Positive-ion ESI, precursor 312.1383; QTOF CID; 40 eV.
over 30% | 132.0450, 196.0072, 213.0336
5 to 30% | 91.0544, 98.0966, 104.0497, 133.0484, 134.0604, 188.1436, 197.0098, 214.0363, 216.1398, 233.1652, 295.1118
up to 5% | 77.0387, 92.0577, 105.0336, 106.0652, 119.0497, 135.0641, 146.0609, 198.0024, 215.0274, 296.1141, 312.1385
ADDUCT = [M+H]+
NEUTRAL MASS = 311.1304
PRECURSOR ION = C14H22N3O3S+
FRAGMENTS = 295.1118 C14H19N2O3S+; 213.0336 C8H9N2O3S+; 196.0072 C8H6NO3S+; 134.0604 C8H8NO+; 132.0450 C8H6NO+; 104.0497 C7H6N+; 98.0966 C6H12N+; 91.0544 C7H7+
NEUTRAL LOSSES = H3N (ammonia) to 295.1118
DIAGNOSTIC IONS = 105.0336 = benzoyl, 91.0544 = benzyl/tropylium
FORMULA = C14H21N3O3S
RDBE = 6
GROUPS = amide, sulfonamide, benzene ring, piperidine
SMILES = CC1CCCCN1C(=O)c1ccc(CNS(N)(=O)=O)cc1
NAME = N-{[4-(2-methylpiperidine-1-carbonyl)phenyl]methyl}aminosulfonamide
